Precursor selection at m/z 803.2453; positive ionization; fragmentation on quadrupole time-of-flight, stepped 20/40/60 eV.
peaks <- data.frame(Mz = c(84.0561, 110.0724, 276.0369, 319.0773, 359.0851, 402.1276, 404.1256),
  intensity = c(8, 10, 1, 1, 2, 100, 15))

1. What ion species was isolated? [2M+H]+
2. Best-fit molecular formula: C15H23N5O4S2
3. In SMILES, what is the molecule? CCN(CC)S(=O)(=O)c1ccc(S(=O)(=O)NC(C)c2nncn2C)cc1
